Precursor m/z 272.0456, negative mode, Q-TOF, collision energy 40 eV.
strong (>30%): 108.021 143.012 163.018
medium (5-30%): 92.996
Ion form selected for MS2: [M-H]-. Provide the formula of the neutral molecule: C11H7F4N3O. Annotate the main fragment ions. 163.018 C7H3F4-, 143.012 C7H2F3-, 108.021 C4H2N3O-. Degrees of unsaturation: 8. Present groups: amide; benzene ring; pyrazole; trifluoromethyl; aryl fluoride. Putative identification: 2-fluoro-N-(1H-pyrazol-4-yl)-3-(trifluoromethyl)benzamide. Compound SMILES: C(=O)(Nc1cn[nH]c1)c1cccc(C(F)(F)F)c1F.
